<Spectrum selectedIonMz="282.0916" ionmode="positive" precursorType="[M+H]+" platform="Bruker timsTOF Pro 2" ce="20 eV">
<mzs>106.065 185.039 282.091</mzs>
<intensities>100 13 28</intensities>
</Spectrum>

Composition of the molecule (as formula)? C12H15N3O3S. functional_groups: sulfonamide, pyridine. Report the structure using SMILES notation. Cc1noc(C)c1S(=O)(=O)NC(C)c1ccccn1.
